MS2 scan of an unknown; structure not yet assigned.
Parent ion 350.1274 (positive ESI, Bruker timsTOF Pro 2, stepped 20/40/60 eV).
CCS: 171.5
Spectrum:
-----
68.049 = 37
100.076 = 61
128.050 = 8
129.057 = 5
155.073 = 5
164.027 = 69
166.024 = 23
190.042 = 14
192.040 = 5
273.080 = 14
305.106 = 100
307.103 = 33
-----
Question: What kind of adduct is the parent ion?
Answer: [M+H]+
Question: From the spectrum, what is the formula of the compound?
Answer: C17H20ClN3O3
Question: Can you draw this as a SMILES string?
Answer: COC1CC(C(N)=O)N(C(=O)CCn2ccc3cc(Cl)ccc32)C1
